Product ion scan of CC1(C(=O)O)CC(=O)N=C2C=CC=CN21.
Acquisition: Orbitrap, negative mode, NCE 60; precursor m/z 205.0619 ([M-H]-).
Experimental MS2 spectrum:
159.056 10
131.061 6
119.024 11
94.029 11
93.045 9
55.018 25
41.998 100
